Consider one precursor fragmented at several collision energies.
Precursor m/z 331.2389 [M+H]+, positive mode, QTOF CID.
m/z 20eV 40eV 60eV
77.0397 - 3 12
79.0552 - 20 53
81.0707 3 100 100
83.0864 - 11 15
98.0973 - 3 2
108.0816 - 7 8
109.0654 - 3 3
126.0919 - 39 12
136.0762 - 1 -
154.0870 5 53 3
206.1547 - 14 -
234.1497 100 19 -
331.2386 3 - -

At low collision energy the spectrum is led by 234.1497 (C14H20NO2+); at high energy, 81.0707 (C6H9+) takes over.
- State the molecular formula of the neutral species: C20H30N2O2
- Structure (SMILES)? O=C(NC1CC=CCC1)C1CCCCC1C(=O)NC1CC=CCC1
